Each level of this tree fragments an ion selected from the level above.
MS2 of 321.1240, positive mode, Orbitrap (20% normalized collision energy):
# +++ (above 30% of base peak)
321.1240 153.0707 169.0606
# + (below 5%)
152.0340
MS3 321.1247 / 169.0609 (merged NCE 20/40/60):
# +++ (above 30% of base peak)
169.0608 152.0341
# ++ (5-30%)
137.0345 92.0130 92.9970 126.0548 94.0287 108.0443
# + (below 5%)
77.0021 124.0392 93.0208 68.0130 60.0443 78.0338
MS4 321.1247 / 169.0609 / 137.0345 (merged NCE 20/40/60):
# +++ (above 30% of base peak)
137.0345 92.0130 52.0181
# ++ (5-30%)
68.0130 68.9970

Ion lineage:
C16H18FN2O4+, minus C9H9FO gives C7H9N2O3+, minus CH4O gives C6H5N2O2+
{"adduct": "[M+H]+", "formula": "C16H17FN2O4", "smiles": "COc1ccc(C(C)NC(=O)c2c[nH]c(=O)cc2OC)cc1F"}
